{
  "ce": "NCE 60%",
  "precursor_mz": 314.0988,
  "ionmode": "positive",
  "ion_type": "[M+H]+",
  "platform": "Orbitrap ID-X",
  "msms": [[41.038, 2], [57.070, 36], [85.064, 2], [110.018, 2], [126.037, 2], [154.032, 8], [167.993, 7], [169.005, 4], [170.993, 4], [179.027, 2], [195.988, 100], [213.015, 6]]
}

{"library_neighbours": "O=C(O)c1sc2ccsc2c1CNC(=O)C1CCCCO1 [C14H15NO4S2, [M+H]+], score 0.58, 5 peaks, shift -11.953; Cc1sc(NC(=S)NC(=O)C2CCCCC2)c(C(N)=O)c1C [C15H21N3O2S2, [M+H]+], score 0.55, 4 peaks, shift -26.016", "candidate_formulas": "C13H19N3O2S2 (-1.1 ppm), C9H16FN3O8 (-2.0 ppm), C10H17F2N3O4S (+2.4 ppm), C12H19Cl2F2N3 (-2.8 ppm); 27 CHNOPSFCl formulas within 5 ppm", "formula": "C13H19N3O2S2", "diagnostic_ions": "57.070 = butyl cation", "groups": "amide; thiophene", "name": "4,5-dimethyl-2-{[(3-methylbutanoyl)carbamothioyl]amino}thiophene-3-carboxamide", "smiles": "Cc1sc(NC(=S)NC(=O)CC(C)C)c(C(N)=O)c1C"}
